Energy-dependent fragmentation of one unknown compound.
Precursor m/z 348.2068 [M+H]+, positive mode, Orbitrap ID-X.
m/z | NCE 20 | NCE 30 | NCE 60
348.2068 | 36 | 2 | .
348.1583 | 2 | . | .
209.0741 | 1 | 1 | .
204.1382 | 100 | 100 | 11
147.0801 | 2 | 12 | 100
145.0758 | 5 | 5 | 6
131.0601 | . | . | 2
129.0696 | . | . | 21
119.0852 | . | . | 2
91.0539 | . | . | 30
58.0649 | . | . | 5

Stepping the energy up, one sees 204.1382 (C13H18NO+) lose its lead to 147.0801 (C10H11O+).
Main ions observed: 204.1382 C13H18NO+; 147.0801 C10H11O+; 129.0696 C10H9+; 91.0539 C7H7+
Provide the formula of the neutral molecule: C22H25N3O
Resolved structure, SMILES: O=C(CCCc1ccccc1)NCCCn1ccnc1-c1ccccc1
